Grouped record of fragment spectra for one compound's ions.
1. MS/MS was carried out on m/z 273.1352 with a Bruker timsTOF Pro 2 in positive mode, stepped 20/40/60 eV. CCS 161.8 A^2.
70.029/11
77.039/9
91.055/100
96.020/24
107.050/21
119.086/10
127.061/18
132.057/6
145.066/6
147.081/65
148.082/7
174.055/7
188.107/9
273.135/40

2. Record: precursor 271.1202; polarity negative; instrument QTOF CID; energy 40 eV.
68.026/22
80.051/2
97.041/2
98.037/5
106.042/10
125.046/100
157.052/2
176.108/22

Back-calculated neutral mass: 272.1279 from 273.1352 as [M+H]+; 272.1275 from 271.1202 as [M-H]-.
Which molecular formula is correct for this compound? C14H16N4O2
Assigned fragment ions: from the [M-H]- precursor, 176.108 C11H14NO-; 125.046 C4H5N4O-; 98.037 C3H4N3O-; 68.026 C2H2N3-
Top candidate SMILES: CC(C1Cc2ccccc2O1)N(C)C(=O)c1c[nH]nn1
